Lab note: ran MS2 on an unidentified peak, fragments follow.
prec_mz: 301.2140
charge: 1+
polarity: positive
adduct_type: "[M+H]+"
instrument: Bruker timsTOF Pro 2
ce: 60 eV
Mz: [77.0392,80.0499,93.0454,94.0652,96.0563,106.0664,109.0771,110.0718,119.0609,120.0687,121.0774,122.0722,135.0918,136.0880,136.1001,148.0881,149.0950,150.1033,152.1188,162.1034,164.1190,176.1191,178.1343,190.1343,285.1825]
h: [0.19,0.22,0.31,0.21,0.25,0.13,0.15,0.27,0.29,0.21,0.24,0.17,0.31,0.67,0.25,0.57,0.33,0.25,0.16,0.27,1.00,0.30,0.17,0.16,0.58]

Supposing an [M+H]+ ion, M works out to 301.2140 - 1.0073 = 300.2067 Da.
My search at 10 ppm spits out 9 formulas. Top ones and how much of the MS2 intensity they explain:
C16H24N6 +1.6 ppm, 100%
C13H25FN6O -2.2 ppm, 79%
C15H28N2O4 +6.0 ppm, 57%
C20H28O2 -7.4 ppm, 58%
C13H28N6S -9.6 ppm, 72%
Most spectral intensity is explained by C16H24N6; it sits at +1.6 ppm with RDBE 8.
Fragment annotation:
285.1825 C15H21N6+, loss of CH4
176.1191 C10H14N3+, loss of C6H11N3
164.1190 C9H14N3+, loss of C7H11N3
149.0950 C8H11N3+, loss of C8H14N3
148.0881 C8H10N3+, loss of C8H15N3
136.0880 C7H10N3+, loss of C9H15N3
135.0918 C8H11N2+, loss of C8H14N4
119.0609 C7H7N2+, loss of C9H18N4
93.0454 C5H5N2+, loss of C11H20N4
Substructure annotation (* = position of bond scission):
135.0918 *c1cc(C)nc(C(C)C)n1
93.0454 *c1cc(C)nc(*)n1
Our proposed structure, C1(c2cc(N)[nH]n2)CCN(c2cc(C)nc(C(C)C)n2)CC1, matches the formula C16H24N6.
